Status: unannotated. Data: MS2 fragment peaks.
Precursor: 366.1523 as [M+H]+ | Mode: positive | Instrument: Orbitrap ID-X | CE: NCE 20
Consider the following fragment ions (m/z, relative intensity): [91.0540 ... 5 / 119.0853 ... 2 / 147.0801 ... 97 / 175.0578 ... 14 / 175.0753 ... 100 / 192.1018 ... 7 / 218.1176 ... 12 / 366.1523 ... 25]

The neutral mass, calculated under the [M+H]+ assumption, is 366.1523 - 1.0073 = 365.1450 Da.
Mass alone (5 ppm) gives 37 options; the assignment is C22H23NO2S, error +0.2 ppm, RDBE 12.
The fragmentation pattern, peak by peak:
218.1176 C13H16NO2+, loss of C9H8S
192.1018 C11H14NO2+, loss of C11H10S
175.0753 C11H11O2+, loss of C11H13NS
175.0578 C11H11S+, loss of C11H13NO2
147.0801 C10H11O+, loss of C12H13NOS
91.0540 C7H7+, loss of C15H17NO2S
Substructure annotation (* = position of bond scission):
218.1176 *C(C)NC(=O)C1(c2ccccc2OC)CC1
192.1018 *NC(=O)C1(c2ccccc2OC)CC1
175.0753 *C(=O)C1(c2ccccc2OC)CC1
175.0578 *C(C)Cc1csc2ccccc12
Name: N-[1-(1-Benzothiophen-3-yl)propan-2-yl]-1-(2-methoxyphenyl)cyclopropane-1-carboxamide; Formula: C22H23NO2S; SMILES: COc1ccccc1C1(C(=O)NC(C)Cc2csc3ccccc23)CC1
